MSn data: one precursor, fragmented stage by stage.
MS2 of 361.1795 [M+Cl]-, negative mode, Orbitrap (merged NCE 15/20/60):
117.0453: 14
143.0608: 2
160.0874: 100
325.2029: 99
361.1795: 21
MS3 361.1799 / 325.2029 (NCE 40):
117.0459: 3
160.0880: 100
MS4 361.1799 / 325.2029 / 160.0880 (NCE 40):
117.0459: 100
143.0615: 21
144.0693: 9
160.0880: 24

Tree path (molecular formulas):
C19H26ClN4O-, minus ClH gives C19H25N4O-, minus C10H15NO gives C9H10N3-
1. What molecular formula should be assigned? C19H26N4O
2. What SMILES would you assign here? CC(NC(=O)NC1CCC2CCCC2C1)c1nc2ccccc2[nH]1
